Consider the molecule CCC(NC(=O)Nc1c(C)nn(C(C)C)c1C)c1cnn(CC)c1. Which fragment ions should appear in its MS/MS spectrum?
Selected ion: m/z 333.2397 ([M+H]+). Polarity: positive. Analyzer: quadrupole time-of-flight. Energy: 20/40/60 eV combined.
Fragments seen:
**>30%** 137.1078 [C8H13N2+], 138.0668 [C6H8N3O+], 180.1137 [C9H14N3O+], 333.2401 [C17H29N6O+]
**5-30%** 69.0449 [C3H5N2+], 81.0448 [C4H5N2+], 95.0605 [C5H7N2+], 109.0764 [C6H9N2+], 110.0746, 154.1342 [C8H16N3+], 155.0933 [C6H11N4O+]
**<5%** 291.1927 [C14H23N6O+]
